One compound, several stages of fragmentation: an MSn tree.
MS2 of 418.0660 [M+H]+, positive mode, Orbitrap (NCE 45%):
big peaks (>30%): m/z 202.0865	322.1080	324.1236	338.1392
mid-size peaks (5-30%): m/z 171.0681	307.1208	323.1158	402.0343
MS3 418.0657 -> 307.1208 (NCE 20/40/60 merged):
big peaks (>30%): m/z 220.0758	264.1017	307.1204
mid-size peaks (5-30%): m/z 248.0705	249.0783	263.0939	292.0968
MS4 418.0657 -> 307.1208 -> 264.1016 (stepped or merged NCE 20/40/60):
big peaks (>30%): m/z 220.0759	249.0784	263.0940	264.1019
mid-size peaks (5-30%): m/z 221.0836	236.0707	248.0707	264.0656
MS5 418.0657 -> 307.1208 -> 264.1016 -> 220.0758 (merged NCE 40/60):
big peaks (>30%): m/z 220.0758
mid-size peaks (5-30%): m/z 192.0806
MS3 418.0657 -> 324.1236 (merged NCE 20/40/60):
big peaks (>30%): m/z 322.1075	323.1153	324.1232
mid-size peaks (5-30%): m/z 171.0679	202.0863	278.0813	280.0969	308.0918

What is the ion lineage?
C20H21BrNO4+ -(CH4BrO)-> C19H17NO3+ -(C2H3O)-> C17H14NO2+ -(C2H4O)-> C15H10NO+
C20H21BrNO4+ -(CH3Br)-> C19H18NO4+
formula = C20H20BrNO4
smiles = COc1cc(Br)c(Cc2nccc3cc(OC)c(OC)cc23)cc1OC
